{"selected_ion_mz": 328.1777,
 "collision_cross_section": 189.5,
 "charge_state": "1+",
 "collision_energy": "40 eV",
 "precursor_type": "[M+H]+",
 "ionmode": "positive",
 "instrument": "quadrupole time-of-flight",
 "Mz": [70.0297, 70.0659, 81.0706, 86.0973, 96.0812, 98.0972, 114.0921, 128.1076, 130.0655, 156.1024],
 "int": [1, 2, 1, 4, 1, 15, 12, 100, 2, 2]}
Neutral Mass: 327.1695
Precursor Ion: C17H22N5O2+
Formula: C17H21N5O2
Rdbe: 10
Groups: amide; benzene ring; morpholine
Smiles: CC1(C)CN(C(=O)Cn2nnnc2C=Cc2ccccc2)CCO1
